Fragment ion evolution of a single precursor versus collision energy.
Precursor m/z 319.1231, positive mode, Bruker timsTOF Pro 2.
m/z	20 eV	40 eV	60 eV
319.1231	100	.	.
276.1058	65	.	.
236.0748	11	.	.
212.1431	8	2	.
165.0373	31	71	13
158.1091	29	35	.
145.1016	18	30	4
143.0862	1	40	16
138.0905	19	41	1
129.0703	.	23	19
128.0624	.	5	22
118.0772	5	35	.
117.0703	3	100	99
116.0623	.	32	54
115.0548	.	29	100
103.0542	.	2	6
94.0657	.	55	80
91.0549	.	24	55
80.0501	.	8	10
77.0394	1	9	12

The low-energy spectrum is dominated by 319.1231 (C15H19N4O2S+), the high-energy spectrum by 115.0548 (C9H7+).
adduct: [M+H]+
fragments: 165.0373 C9H9OS+; 117.0703 C9H9+; 116.0623 C9H8+; 115.0548 C9H7+; 91.0549 C7H7+; 77.0394 C6H5+
formula: C15H18N4O2S
name: 1-cyclopropyl-5-[1-(2,3-dihydro-1H-indene-5-sulfonyl)ethyl]-1H-1,2,3,4-tetrazole
smiles: CC(c1nnnn1C1CC1)S(=O)(=O)c1ccc2c(c1)CCC2
